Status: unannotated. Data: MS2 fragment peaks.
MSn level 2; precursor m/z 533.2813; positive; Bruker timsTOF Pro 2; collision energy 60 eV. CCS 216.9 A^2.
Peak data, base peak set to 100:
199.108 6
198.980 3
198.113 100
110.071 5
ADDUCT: [2M+H]+
FORMULA: C12H18N4O3
SMILES: O=C(O)C1CCCCN1C(=O)CCCn1cncn1
